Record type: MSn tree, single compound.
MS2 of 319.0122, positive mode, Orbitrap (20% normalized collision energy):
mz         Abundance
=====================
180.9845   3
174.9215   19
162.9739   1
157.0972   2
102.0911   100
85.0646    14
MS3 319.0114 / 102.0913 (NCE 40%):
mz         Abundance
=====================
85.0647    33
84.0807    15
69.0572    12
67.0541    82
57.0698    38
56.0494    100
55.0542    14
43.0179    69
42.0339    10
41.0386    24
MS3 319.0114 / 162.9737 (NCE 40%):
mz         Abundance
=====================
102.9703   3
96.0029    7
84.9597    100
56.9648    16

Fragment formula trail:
C11H16BrN2O2S+, minus C6H4BrNOS gives C5H12NO+
{"adduct": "[M+H]+", "formula": "C11H15BrN2O2S", "smiles": "O=C(NCc1ccc(Br)s1)NCC1CCCO1"}
